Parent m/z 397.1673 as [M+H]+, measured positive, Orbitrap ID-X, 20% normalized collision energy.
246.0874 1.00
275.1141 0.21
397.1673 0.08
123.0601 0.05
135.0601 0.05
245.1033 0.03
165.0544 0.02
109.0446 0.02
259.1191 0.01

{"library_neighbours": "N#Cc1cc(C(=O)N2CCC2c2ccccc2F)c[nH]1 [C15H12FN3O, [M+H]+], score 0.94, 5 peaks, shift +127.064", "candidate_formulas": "C20H29Cl2F3 (+0.5 ppm), C21H21FN4O3 (+0.6 ppm), C13H28N6O4S2 (-3.3 ppm); 61 CHNOPSFCl formulas within 5 ppm", "formula": "C21H21FN4O3", "fragments": "275.1141 C13H15N4O3+, 246.0874 C12H12N3O3+, 245.1033 C12H13N4O2+, 135.0601 C9H8F+, 123.0601 C8H8F+", "smiles": "c1cc(F)cc(C2CCN2C(=O)c2cnc3c(c2CC)c(=O)n(C)c(=O)n3C)c1"}
